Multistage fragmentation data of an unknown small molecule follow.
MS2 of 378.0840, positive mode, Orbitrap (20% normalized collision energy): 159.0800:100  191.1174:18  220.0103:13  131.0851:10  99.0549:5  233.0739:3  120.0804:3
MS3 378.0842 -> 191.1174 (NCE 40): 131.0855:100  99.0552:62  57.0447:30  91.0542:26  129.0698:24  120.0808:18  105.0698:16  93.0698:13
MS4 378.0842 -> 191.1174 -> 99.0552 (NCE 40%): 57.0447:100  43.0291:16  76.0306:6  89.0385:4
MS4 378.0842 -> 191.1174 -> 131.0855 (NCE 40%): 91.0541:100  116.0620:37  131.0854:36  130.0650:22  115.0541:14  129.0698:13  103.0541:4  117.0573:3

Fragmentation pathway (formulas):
C18H18ClFN3OS+ -(C7H3ClFNS)-> C11H15N2O+ -(C7H8)-> C4H7N2O+
C18H18ClFN3OS+ -(C7H3ClFNS)-> C11H15N2O+ -(CH4N2O)-> C10H11+
{"adduct": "[M+H]+", "formula": "C18H17ClFN3OS", "class": "Halobenzenes", "smiles": "Cc1ccc(C2CC2C(=O)NNC(=S)Nc2ccc(F)c(Cl)c2)cc1"}
